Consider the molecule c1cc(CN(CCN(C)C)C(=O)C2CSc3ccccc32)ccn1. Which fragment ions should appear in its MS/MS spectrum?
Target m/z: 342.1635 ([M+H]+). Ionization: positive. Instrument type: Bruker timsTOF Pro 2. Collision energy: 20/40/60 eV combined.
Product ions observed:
91.055 10 C7H7+
92.050 32 C6H6N+
134.019 5 C8H6S+
135.027 32 C8H7S+
135.093 2 C8H11N2+
161.006 4 C9H5OS+
163.087 25 C9H11N2O+
204.048 10 C11H10NOS+
226.069 5
297.106 100 C17H17N2OS+
342.164 15 C19H24N3OS+
CCS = 182.4
